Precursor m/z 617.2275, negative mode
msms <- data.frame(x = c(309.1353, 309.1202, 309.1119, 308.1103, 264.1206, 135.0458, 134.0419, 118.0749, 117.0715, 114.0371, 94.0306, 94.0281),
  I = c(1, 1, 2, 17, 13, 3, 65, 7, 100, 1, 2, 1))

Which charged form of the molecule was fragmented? [2M-H]-
Neutral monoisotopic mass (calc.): 309.1176
What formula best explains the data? C16H17F2NO3
Note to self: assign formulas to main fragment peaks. 308.1103 C16H16F2NO3-, 264.1206 C15H16F2NO-, 134.0419 C5H6F2NO-, 117.0715 C9H9-
Can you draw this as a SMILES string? O=C(N1CC(C(=O)O)C(c2ccccc2)C1)C1(C(F)F)CC1
Instrument: Bruker timsTOF Pro 2
CE: 60 eV
CCS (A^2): 240.1
